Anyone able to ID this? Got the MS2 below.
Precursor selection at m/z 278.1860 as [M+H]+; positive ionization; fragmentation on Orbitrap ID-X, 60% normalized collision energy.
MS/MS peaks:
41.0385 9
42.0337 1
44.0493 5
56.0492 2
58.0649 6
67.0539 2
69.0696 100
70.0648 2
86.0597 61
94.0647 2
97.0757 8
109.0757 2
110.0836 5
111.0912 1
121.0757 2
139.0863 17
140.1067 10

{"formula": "C15H23N3O2", "smiles": "Cc1n[nH]c(C)c1C1COCCN1C(=O)C1CCCC1"}
